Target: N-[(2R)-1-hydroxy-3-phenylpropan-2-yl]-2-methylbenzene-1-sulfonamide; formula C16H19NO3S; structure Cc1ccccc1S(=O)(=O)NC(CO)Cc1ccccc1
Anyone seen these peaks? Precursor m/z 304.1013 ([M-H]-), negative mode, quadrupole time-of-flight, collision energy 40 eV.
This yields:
Ion at 194.029, int. 2
Ion at 170.028, int. 80
Ion at 155.017, int. 100
Ion at 107.050, int. 4
Ion at 106.066, int. 13
Ion at 91.055, int. 32
Ion at 79.980, int. 3
Ion at 78.973, int. 2
Ion at 63.962, int. 3
